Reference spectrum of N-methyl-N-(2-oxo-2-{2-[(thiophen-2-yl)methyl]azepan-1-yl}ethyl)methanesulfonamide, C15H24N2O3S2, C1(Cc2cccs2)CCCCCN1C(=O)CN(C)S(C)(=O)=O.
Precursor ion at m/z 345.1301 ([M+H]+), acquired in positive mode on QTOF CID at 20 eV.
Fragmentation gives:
# +++ (> 30 %)
247.1115,345.1313
# ++ (5–30 %)
98.0974,122.0277,179.0895,219.1170
# + (≤ 5 %)
176.0744,261.1276,267.1531,302.0884
Ion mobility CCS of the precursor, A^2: 172.6
